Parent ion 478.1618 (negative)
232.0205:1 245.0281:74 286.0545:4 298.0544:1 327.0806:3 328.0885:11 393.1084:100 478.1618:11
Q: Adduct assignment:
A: [M-H]-
Q: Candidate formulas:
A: C15H23F2N9O7 (+0.5 ppm), C16H33ClF2N5O3PS (-1.6 ppm), C23H25ClF3N5O (-1.9 ppm), C23H31Cl2N5S (+2.8 ppm), C20H27FN7O2PS (+4.6 ppm); 137 CHNOPSFCl formulas within 5 ppm
Q: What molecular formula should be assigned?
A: C23H25ClF3N5O
Q: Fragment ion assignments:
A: 393.1084 C19H17ClF3N4-, 327.0806 C17H13ClFN4-
Q: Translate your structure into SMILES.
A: C1(N=C2Nc3cc(F)ccc3N(CC(F)F)c3ccc(Cl)cc32)CCN(C(=O)NC(C)C)C1
Q: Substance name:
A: NVS-PAK1-1
Q: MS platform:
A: Orbitrap ID-X, MSn scans merged into one pseudo-MS2
Q: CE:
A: stepped or merged NCE 20/30/40/60
